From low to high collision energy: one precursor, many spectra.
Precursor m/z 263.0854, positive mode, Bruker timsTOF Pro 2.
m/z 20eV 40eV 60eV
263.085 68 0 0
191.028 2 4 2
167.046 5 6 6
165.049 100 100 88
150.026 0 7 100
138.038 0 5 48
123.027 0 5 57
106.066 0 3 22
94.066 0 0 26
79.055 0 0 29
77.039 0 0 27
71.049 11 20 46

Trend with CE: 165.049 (C8H9N2S+) dominant early, 150.026 (C7H6N2S+) dominant late.
1. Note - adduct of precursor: [M+H]+
2. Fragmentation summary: 165.049 C8H9N2S+; 150.026 C7H6N2S+; 77.039 C6H5+; 71.049 C4H7O+
3. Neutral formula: C13H14N2O2S
4. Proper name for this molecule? N-(6-methyl-1,3-benzothiazol-2-yl)oxolane-2-carboxamide
5. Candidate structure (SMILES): Cc1ccc2nc(NC(=O)C3CCCO3)sc2c1
